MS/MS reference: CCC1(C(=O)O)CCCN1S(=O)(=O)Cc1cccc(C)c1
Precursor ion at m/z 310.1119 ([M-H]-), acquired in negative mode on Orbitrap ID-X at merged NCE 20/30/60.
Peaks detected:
MAJOR (> 30 %): 142.0872 [C7H12NO2-]. MODERATE (5–30 %): 63.9621 [O2S-] 310.1118 [C15H20NO4S-] 169.0327 [C8H9O2S-].
